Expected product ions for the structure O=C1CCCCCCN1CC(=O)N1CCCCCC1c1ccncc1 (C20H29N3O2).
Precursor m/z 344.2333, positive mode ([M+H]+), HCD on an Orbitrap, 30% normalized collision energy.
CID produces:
peak_mz;I(rel)
168.102;100
140.107;56
146.096;13
86.096;5
112.112;2
